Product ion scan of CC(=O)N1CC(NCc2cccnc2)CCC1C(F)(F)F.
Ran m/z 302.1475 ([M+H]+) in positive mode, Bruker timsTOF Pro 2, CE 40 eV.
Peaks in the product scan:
- 30-100%: 152.069
- 5-30%: 92.050 / 94.066
- 0-5%: 109.077 / 132.062 / 194.079
